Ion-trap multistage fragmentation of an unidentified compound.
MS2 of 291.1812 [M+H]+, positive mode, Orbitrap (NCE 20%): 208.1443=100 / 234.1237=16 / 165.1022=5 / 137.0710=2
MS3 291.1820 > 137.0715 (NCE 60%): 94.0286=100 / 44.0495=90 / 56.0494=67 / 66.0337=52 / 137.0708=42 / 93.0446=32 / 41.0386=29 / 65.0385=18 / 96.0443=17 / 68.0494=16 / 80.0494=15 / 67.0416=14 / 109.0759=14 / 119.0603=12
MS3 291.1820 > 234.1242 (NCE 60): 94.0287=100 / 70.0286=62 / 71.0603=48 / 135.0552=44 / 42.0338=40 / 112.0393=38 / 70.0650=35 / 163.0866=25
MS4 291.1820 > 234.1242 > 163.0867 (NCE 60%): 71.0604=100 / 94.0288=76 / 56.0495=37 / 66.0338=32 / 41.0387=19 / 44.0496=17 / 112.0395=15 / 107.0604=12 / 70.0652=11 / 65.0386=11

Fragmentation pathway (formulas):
C15H23N4O2+ -(C8H14N2O)-> C7H9N2O+
C15H23N4O2+ -(C3H7N)-> C12H16N3O2+ -(C3H5NO)-> C9H11N2O+
Formula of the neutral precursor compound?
C15H22N4O2
Translate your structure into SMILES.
CCOc1cccc(N2CCN(C(=O)NC3CC3)CC2)n1
